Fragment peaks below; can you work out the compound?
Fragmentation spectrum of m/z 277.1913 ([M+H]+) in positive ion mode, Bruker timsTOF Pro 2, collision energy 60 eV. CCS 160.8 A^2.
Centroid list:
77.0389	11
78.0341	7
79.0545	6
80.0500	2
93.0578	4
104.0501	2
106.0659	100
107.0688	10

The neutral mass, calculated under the [M+H]+ assumption, is 277.1913 - 1.0073 = 276.1840 Da.
Even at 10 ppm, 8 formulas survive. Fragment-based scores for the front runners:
C16H24N2O2 +0.9 ppm, 93%
C9H24N8S -1.6 ppm, 8%
C13H25FN2O3 -3.2 ppm, 79%
C9H21FN8O +6.5 ppm, 87%
C14H23F3N2 +9.7 ppm, 8%
Assigned: C16H24N2O2; ppm error +0.9; rings + double bonds 6.
Candidate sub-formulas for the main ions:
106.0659 C7H8N+, loss of C9H17NO2
93.0578 C6H7N+, loss of C10H18NO2
79.0545 C6H7+, loss of C10H18N2O2
78.0341 C5H4N+, loss of C11H21NO2
77.0389 C6H5+, loss of C10H20N2O2
Which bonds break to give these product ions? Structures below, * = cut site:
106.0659 *CCc1ccncc1
93.0578 *Cc1ccncc1
78.0341 *c1ccncc1
Confirmed: O=C(CCc1ccncc1)N1CCCC(CCO)CC1 (C16H24N2O2).
